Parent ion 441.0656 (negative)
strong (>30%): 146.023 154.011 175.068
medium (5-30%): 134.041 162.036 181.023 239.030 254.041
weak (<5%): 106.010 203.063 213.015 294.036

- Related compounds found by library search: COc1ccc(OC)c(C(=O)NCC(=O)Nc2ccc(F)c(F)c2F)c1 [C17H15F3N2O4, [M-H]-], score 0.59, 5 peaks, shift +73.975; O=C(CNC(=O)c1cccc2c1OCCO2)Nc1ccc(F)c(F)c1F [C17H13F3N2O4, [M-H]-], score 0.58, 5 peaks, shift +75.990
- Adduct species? [M-H]-
- Formulas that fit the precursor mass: C13H18F4O12 (-1.3 ppm), C18H14F4N4O3S (+1.4 ppm), C23H14N4O4S (-1.6 ppm), C18H18O13 (-4.2 ppm), C17H22ClF2O7P (-7.0 ppm); 360 CHNOPSFCl formulas within 10 ppm
- Anyone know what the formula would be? C18H14F4N4O3S
- Top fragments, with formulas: 175.068 C10H8FN2-; 154.011 C7H2F2NO-; 146.023 C6H3F3N-
- Hydrogen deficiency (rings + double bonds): 12
- Deduced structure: Cc1c(S(=O)(=O)NCC(=O)Nc2ccc(F)c(F)c2F)cnn1-c1ccc(F)cc1
- Instrument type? Bruker timsTOF Pro 2
- CE: 40 eV
- CCS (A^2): 188.3
